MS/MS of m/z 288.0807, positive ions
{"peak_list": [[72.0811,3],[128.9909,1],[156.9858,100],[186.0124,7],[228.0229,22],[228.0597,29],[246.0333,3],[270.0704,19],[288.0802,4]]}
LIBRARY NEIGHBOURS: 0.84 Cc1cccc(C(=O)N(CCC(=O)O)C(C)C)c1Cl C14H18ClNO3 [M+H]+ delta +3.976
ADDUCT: [M+H]+
CANDIDATE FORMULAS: C13H15ClFNO3 (+3.4 ppm), C13H18ClNO2S (-4.4 ppm), C11H11F2N3O4 (+5.8 ppm), C8H15F2N3O4S (-6.0 ppm); 40 CHNOPSFCl formulas within 10 ppm
FORMULA: C13H15ClFNO3
RDBE: 6
SMILES: CC(C)N(CCC(=O)O)C(=O)c1ccc(F)c(Cl)c1
NAME: 3-[1-(3-chloro-4-fluorophenyl)-N-(propan-2-yl)formamido]propanoic acid
INSTRUMENT: Bruker timsTOF Pro 2
COLLISION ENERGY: 20 eV
CCS: 162.5
